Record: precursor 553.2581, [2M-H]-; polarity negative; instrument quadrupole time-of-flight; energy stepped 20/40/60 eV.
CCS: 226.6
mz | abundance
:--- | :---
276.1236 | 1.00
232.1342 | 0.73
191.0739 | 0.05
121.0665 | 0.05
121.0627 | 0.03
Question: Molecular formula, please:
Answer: C15H19NO4
Question: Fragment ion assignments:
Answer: 276.1236 C15H18NO4-; 232.1342 C14H18NO2-; 121.0665 C8H9O-
Question: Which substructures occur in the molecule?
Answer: carboxylic acid, amide, methoxy, benzene ring, piperidine
Question: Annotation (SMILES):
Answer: COCc1ccc(C(=O)N2CCCC(C(=O)O)C2)cc1
Question: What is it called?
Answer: 1-[4-(methoxymethyl)benzoyl]piperidine-3-carboxylic acid
